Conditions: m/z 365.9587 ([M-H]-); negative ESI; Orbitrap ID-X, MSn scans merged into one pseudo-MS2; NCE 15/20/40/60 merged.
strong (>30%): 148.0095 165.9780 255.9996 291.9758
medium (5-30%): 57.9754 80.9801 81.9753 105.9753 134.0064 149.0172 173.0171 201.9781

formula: C14H10ClN3OS3
fragments: 165.9780 C7H4NS2-; 149.0172 C7H5N2S-; 148.0095 C7H4N2S-; 134.0064 C7H4NS-; 105.9753 C5NS-; 80.9801 C4HS-; 57.9754 CNS-
smiles: O=C(CSc1nc2ccccc2s1)NN=Cc1ccc(Cl)s1
name: 2-(1,3-benzothiazol-2-ylsulfanyl)-N'-[(E)-(5-chlorothiophen-2-yl)methylidene]acetohydrazide
